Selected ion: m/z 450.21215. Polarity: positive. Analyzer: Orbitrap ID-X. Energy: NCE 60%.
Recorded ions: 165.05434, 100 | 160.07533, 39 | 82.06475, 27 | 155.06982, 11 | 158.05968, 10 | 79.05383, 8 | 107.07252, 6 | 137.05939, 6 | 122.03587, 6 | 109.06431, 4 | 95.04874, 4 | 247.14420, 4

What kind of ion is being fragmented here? [M+H]+. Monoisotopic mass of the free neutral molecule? 449.2063. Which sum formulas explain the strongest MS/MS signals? 165.05434 C9H9O3+, 160.07533 C10H10NO+, 158.05968 C10H8NO+, 82.06475 C5H8N+, 79.05383 C6H7+. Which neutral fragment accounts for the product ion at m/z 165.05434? C15H19N5O. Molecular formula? C24H27N5O4. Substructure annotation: amide, methoxy, benzene ring, piperidine. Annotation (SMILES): COc1ccc(C(=O)NC2CCN(C(=O)c3cn(-c4ccccc4C)nn3)CC2)cc1OC.
